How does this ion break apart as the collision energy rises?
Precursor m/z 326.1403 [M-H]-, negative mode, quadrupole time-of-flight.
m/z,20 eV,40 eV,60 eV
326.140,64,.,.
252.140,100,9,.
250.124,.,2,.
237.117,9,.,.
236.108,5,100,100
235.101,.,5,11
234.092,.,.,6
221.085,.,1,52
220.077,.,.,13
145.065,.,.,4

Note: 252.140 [C17H18NO-] is the top peak at low CE, replaced by 236.108 [C16H14NO-] once the energy is high.
Question: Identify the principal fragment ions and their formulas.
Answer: 252.140 C17H18NO-, 236.108 C16H14NO-, 221.085 C15H11NO-, 220.077 C15H10NO-
Question: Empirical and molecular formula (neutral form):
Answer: C19H21NO4
Question: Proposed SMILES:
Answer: COc1cc(C)c(-c2cncc(C3OCCC3C(=O)O)c2)cc1C
